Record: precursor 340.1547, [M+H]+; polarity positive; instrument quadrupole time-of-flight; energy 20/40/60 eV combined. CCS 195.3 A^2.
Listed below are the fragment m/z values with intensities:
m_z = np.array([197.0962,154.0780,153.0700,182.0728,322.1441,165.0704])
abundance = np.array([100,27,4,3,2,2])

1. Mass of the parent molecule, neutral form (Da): 339.1471
2. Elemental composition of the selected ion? C20H22NO4+
3. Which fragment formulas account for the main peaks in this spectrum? 197.0962 C14H13O+, 154.0780 C12H10+, 153.0700 C12H9+
4. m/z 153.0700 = C12H9+
5. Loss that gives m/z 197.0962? C6H9NO3
6. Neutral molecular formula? C20H21NO4
7. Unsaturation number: 11
8. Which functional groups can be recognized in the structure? carboxylic acid, amide, methoxy, benzene ring
9. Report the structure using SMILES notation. COc1cccc(-c2ccc(CNC(=O)C3CC(C(=O)O)C3)cc2)c1
